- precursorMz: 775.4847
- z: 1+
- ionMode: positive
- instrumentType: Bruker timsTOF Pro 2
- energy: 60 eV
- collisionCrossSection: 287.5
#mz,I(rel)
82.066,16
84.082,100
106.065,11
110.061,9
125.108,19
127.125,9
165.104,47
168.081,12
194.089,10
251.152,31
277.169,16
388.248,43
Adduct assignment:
[2M+H]+
Which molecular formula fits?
C19H29N7O2
Best-matching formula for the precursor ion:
C38H59N14O4+
Product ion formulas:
165.104 C9H13N2O+, 125.108 C7H13N2+, 84.082 C5H10N+
Which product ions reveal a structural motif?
84.082 = tetrahydropyridinium (piperidine type)
What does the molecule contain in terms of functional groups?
amide; secondary amine; piperidine
Top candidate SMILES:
Cc1c(C(=O)NC(C)c2nc(C3CCCCC3)no2)nnn1C1CCNCC1
